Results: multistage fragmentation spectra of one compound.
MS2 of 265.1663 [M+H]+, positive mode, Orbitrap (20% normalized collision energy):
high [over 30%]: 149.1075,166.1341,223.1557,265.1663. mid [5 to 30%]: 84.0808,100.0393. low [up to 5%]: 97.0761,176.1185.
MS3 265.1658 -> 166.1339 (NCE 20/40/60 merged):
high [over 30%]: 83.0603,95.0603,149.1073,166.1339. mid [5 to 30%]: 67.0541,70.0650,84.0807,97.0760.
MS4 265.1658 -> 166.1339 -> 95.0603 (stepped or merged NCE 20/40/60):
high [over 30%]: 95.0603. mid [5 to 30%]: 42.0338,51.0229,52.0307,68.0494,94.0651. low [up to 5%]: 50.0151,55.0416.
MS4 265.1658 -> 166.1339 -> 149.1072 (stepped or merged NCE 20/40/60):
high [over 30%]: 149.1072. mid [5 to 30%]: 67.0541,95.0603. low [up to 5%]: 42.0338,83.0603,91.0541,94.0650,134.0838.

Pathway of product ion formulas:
C13H21N4O2+ -(C4H5NO2)-> C9H16N3+ -(C4H9N)-> C5H7N2+
C13H21N4O2+ -(C4H5NO2)-> C9H16N3+ -(H3N)-> C9H13N2+
Q: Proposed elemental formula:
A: C13H20N4O2
Q: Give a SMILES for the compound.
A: C1(c2ccnn2C)CCCCN1C(=O)CNC(C)=O
Q: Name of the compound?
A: N-{2-[2-(1-methyl-1H-pyrazol-5-yl)piperidin-1-yl]-2-oxoethyl}acetamide
